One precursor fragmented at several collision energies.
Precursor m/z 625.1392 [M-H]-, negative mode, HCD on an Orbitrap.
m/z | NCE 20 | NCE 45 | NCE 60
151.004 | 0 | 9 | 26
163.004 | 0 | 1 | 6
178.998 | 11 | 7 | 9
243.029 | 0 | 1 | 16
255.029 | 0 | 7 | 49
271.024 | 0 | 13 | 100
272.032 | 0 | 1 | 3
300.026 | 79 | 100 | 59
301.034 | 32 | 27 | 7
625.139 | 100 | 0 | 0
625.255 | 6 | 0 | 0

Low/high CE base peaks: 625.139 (C27H29O17-) / 271.024 (C14H7O6-).
formula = C27H30O17
class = Flavonoid glycosides
np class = Shikimates and Phenylpropanoids > Flavonoids
smiles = O=c1c(OC2OC(CO)C(OC3OC(CO)C(O)C(O)C3O)C(O)C2O)c(-c2ccc(O)c(O)c2)oc2cc(O)cc(O)c12
reported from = Prunus persica, Prunus dulcis, Prunus avium
